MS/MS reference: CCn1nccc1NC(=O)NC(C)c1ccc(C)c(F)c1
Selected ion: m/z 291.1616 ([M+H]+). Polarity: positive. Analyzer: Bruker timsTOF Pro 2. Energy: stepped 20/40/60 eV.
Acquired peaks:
- dominant (>30%): 84.0562, 112.0873, 138.0668
- intermediate (5-30%): 110.0353, 137.0764, 291.1623
- minor (<5%): 82.0406, 115.0546
CCS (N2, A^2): 168.3
